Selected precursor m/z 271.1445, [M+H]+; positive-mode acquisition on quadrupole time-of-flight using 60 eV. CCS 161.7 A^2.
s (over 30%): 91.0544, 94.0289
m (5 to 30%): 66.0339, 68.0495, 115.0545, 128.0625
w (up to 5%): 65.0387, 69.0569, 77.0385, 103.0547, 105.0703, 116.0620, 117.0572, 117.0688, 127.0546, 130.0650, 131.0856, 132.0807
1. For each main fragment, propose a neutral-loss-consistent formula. 128.0625 C10H8+; 94.0289 C5H4NO+; 91.0544 C7H7+; 68.0495 C4H6N+; 66.0339 C4H4N+
2. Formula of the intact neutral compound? C16H18N2O2
3. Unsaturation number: 9
4. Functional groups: amide, alcohol, benzene ring, pyrrolidine
5. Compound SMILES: O=C(c1ccc[nH]1)N1CCC(CO)(c2ccccc2)C1
